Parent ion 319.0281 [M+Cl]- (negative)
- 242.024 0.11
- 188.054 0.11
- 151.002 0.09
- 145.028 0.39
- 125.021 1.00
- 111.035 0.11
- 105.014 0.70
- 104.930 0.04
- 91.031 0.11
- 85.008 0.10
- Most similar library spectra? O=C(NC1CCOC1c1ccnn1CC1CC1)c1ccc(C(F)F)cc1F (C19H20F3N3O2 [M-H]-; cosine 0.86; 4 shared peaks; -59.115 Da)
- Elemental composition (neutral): C13H8F4N2O
- Composition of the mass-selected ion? C13H8ClF4N2O-
- Annotated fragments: 151.002 C8HF2O-; 125.021 C7H3F2-; 111.035 C5H4FN2-; 105.014 C7H2F-
- What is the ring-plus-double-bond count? 9
- Structure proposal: O=C(Cc1cc(F)c(F)cc1F)Nc1ccncc1F
- MS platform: Bruker timsTOF Pro 2
- Which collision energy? 60 eV
